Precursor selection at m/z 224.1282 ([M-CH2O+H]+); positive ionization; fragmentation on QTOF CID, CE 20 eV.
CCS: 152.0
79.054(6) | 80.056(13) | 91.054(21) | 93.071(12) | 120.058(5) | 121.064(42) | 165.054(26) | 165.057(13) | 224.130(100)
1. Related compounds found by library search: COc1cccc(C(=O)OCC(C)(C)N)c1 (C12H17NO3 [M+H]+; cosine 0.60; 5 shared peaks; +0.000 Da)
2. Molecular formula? C13H19NO4
3. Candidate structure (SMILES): O=C(O)C1CC2CC(NC(=O)C3CCCO3)C2C1
